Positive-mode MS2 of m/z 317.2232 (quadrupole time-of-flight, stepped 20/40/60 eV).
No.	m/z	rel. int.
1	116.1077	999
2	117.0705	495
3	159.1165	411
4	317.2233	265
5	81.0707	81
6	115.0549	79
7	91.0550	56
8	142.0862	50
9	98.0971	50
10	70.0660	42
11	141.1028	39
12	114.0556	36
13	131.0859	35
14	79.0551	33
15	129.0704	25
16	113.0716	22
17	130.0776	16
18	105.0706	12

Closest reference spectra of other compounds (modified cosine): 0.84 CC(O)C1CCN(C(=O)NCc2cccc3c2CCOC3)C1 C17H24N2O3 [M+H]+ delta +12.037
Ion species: [M+H]+
Enter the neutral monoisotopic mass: 316.2151
Assigned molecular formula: C19H28N2O2
Assigned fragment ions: 159.1165 C12H15+, 117.0705 C9H9+, 116.1077 C6H14NO+, 115.0549 C9H7+, 81.0707 C6H9+
RDBE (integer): 7
Give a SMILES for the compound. CC1(C)CCC(NC(=O)N2CCCC2CCO)c2ccccc21
